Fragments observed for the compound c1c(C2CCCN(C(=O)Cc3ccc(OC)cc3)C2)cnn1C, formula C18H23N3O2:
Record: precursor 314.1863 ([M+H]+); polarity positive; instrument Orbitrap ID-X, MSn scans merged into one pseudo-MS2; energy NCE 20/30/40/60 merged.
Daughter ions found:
peak 166.134 999 [C9H16N3+]; peak 314.186 734 [C18H24N3O2+]; peak 95.060 696 [C5H7N2+]; peak 121.065 529 [C8H9O+]; peak 149.107 376 [C9H13N2+]; peak 78.046 186 [C6H6+]; peak 121.076 148 [C7H9N2+]; peak 70.065 135 [C4H8N+]; peak 80.049 74 [C5H6N+]; peak 84.081 69 [C5H10N+]; peak 94.065 61 [C6H8N+]; peak 42.034 60 [C2H4N+]; peak 91.054 57 [C7H7+]; peak 56.049 42 [C3H6N+]; peak 67.054 40 [C5H7+]; peak 54.034 40 [C3H4N+]
